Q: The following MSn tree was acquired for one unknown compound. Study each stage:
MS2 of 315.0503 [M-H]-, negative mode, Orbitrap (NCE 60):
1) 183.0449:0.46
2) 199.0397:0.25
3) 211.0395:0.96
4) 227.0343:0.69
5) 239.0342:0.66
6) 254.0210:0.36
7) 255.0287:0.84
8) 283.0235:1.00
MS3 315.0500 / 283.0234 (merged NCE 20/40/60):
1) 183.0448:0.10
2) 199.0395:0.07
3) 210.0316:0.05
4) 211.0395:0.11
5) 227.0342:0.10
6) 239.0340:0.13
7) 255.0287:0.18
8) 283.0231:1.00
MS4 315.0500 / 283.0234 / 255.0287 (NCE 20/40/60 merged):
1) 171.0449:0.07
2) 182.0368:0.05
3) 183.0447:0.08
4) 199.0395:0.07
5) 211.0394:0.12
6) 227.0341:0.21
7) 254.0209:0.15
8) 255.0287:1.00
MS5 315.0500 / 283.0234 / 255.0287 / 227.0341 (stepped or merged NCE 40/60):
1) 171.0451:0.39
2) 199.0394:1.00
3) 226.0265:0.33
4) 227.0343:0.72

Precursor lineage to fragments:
C16H11O7-, minus CH4O gives C15H7O6-, minus CO gives C14H7O5-, minus CO gives C13H7O4-
What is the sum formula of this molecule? C16H12O7. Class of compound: Anthraquinones. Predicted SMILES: COCc1c(O)cc2c(c1O)C(=O)c1c(O)cc(O)cc1C2=O.
